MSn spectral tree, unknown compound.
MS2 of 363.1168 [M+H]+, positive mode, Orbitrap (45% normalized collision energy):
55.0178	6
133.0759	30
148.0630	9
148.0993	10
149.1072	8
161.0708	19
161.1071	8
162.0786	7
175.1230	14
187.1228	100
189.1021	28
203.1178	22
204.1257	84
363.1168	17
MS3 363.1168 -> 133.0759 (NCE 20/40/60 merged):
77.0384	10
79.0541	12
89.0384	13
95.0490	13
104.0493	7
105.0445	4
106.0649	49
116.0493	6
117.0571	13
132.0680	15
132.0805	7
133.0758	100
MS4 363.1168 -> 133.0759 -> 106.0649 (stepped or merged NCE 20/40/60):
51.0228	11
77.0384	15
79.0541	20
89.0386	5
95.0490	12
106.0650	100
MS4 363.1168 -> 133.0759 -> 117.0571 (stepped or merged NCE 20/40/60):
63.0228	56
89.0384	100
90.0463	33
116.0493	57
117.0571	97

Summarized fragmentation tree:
C18H20FN2O3S+ -(C10H11FO3S)-> C8H9N2+ -(CHN)-> C7H8N+
C18H20FN2O3S+ -(C10H11FO3S)-> C8H9N2+ -(H2N)-> C8H7N+
Which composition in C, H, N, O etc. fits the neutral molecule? C18H19FN2O3S
SMILES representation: Cc1ccc(NS(=O)(=O)c2ccc(F)cc2)cc1N1CCCCC1=O
